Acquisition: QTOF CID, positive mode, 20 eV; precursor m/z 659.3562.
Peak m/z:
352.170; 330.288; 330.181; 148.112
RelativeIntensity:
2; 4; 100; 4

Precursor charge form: [2M+H]+. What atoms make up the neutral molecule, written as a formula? C18H23N3O3. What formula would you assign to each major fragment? 330.181 C18H24N3O3+; 148.112 C10H14N+. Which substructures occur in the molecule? amide, alcohol, benzene ring, pyrazole. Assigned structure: Cc1c(C(=O)N(C)C(CO)Cc2ccccc2)nn2c1OCCC2.
